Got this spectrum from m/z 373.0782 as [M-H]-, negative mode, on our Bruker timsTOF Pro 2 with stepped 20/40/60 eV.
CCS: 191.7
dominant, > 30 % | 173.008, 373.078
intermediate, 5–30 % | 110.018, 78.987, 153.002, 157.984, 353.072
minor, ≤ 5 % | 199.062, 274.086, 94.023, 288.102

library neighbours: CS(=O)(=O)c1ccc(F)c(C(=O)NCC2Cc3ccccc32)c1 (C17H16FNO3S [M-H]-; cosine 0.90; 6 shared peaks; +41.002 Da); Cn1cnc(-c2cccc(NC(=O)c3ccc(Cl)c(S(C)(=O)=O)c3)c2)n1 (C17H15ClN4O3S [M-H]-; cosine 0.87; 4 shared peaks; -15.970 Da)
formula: C17H15FN4O3S
groups: amide, sulfone, benzene ring, aryl fluoride
name: 2-fluoro-5-methanesulfonyl-N-[3-(4-methyl-4H-1,2,4-triazol-3-yl)phenyl]benzamide
smiles: c1ccc(-c2nncn2C)cc1NC(=O)c1cc(S(C)(=O)=O)ccc1F
